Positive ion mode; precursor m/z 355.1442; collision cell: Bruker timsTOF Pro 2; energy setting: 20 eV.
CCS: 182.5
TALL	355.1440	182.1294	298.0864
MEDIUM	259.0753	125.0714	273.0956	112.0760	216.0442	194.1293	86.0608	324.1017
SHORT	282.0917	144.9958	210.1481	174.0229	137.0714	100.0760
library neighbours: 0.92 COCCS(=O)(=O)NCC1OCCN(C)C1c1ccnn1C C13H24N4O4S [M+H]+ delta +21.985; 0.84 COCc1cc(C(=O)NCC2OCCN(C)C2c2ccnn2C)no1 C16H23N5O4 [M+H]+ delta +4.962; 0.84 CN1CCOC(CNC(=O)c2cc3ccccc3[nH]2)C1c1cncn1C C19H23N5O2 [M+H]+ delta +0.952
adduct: [M+H]+
neutral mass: 354.1362
formula: C15H22N4O4S
rdbe: 7
smiles: Cc1ccc(S(=O)(=O)NCC2OCCN(C)C2c2ccnn2C)o1
